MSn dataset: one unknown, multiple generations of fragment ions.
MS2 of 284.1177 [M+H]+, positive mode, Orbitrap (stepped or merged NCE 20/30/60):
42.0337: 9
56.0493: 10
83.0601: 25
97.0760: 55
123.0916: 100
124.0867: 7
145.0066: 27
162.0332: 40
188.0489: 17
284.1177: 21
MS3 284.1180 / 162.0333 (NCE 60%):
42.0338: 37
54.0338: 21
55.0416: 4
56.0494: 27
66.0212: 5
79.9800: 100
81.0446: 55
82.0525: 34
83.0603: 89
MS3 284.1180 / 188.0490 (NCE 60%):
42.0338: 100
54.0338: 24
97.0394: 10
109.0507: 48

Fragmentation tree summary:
C11H18N5O2S+, minus C7H10N2 gives C4H8N3O2S+
C11H18N5O2S+, minus C5H8N2 gives C6H10N3O2S+
What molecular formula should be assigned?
C11H17N5O2S
Predicted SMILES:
Cc1c(C(C)NS(=O)(=O)c2cnn(C)c2)cnn1C
What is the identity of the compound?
N-[1-(1,5-dimethyl-1H-pyrazol-4-yl)ethyl]-1-methyl-1H-pyrazole-4-sulfonamide
